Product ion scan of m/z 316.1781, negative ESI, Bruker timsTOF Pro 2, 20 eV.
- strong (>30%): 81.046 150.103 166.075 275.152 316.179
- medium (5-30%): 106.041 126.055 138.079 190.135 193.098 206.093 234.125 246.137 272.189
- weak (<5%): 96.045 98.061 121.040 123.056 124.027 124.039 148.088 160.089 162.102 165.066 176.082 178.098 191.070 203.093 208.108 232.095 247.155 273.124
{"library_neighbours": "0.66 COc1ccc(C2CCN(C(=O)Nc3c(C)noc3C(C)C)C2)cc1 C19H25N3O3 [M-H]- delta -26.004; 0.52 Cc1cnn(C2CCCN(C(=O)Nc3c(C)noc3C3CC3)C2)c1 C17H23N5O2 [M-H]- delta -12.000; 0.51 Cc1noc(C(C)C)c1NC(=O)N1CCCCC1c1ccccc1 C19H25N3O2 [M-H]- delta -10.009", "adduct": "[M-H]-", "formula": "C16H23N5O2", "smiles": "Cc1cnn(C2CCN(C(=O)Nc3c(C)noc3C(C)C)C2)c1"}
